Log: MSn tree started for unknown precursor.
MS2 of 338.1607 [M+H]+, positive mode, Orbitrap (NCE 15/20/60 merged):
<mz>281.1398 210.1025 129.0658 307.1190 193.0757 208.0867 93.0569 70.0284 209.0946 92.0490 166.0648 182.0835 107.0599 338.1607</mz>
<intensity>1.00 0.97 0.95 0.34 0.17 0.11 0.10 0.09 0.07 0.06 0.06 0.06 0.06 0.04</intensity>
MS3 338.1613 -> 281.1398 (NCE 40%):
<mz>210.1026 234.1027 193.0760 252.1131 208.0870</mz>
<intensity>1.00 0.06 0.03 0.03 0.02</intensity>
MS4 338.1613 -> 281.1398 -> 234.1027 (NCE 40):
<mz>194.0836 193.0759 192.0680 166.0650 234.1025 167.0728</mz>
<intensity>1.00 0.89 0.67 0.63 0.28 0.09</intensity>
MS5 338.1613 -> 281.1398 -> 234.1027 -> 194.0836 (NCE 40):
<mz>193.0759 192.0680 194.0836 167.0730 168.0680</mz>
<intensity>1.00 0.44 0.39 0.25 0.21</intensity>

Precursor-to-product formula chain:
C18H20N5O2+ -(C2H3NO)-> C16H17N4O+ -(CH5NO)-> C15H12N3+ -(C2H2N)-> C13H10N2+
Based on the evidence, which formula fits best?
C18H19N5O2
Output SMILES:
CNC(=O)NCCC(=O)Nc1ccc(-n2ncc3ccccc32)cc1
